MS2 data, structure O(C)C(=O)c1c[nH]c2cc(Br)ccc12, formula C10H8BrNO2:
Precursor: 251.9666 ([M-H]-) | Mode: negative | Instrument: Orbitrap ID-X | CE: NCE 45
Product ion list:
Dominant [>30%]: m/z 78.9182 [Br-]	251.9656 [C10H7BrNO2-]
Intermediate [5-30%]: m/z 192.9523 [C8H4BrN-]	219.9394 [C9H3BrNO-]
Minor [<5%]: m/z 172.0395 [C10H6NO2-]	221.9550 [C9H5BrNO-]	236.9421 [C9H4BrNO2-]
